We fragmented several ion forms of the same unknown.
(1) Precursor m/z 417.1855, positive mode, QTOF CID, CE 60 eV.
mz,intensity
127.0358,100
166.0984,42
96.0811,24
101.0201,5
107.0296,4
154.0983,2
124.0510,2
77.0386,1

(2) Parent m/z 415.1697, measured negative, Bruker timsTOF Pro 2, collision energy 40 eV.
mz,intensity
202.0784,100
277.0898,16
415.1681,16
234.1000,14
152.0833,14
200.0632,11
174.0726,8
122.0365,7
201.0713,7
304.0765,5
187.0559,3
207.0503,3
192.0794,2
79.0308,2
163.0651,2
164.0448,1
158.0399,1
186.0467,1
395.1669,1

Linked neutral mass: 416.1782 from 417.1855 as [M+H]+, 416.1770 from 415.1697 as [M-H]-
formula	C20H22F2N6O2
fragments	from the [M-H]- precursor, 202.0784 C11H9FN3-, 200.0632 C11H7FN3-, 174.0726 C11H9FN-, 152.0833 C7H10N3O-, 122.0365 C5H4N3O-
smiles	Cc1cnn(Cc2cc(F)ccc2F)c1NC(=O)Cn1nc2n(c1=O)CCCCC2
